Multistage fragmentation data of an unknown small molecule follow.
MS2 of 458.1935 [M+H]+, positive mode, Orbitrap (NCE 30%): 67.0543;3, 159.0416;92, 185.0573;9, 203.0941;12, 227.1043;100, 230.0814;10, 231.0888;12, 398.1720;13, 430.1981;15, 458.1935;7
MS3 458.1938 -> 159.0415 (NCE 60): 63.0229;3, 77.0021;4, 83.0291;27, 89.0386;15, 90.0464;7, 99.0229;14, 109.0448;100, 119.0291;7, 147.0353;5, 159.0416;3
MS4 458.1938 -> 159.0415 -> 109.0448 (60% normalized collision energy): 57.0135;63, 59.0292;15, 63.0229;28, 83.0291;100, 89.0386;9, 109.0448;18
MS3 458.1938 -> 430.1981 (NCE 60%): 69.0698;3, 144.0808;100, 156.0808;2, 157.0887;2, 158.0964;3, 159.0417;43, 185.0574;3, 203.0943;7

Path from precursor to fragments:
C26H27F3NO3+ -(C18H21NO3)-> C8H6F3+ -(CF2)-> C7H6F+
C26H27F3NO3+ -(CO)-> C25H27F3NO2+
{"formula": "C26H26F3NO3", "smiles": "O=C(O)CC1CCc2c1[nH]c1ccc(OCc3ccc(C4CCCC4)c(C(F)(F)F)c3)cc21", "name": "Etrasimod"}
